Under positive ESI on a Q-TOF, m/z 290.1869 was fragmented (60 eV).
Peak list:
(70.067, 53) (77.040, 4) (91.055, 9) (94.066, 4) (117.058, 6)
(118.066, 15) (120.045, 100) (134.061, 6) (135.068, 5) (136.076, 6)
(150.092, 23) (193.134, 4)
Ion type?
[M+H]+
Composition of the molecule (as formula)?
C16H23N3O2
Tentative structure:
COc1ccccc1N1CCN(C(=O)C2CCCN2)CC1
What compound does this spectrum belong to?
1-(2-methoxyphenyl)-4-[(2S)-pyrrolidine-2-carbonyl]piperazine
